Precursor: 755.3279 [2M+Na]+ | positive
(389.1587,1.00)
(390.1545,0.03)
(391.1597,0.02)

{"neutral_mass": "366.1692", "formula": "C20H22N4O3", "precursor_ion": "C40H44N8NaO6+", "instrument": "Bruker timsTOF Pro 2", "collision_energy": "60 eV", "ccs": "270.5"}
